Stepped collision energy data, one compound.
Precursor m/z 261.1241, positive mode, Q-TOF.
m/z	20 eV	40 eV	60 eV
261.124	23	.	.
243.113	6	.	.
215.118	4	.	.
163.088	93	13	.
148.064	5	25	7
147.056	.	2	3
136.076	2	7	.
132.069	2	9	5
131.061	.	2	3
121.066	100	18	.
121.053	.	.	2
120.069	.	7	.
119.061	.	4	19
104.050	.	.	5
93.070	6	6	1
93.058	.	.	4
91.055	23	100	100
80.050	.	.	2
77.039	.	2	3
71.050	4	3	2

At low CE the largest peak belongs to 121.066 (C8H9O+); by high CE, 91.055 (C7H7+) is largest.
1. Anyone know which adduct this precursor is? [M+H]+
2. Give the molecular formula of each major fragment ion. 163.088 C9H11N2O+; 148.064 C8H8N2O+; 121.066 C8H9O+; 119.061 C7H7N2+; 91.055 C7H7+
3. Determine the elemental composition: C14H16N2O3
4. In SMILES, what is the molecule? c1(Cc2ccccc2OC)noc(C2CCCO2)n1
